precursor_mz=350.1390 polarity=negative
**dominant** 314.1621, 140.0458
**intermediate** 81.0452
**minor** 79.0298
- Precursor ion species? [M+Cl]-
- What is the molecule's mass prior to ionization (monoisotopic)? 315.1695
- Elemental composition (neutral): C16H21N5O2
- Molecular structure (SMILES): Cc1cnn(C2CC3CCC(C2)N3c2cc(=O)n(C)c(=O)[nH]2)c1
- Instrument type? Orbitrap ID-X
- Which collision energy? NCE 15/20/60 merged
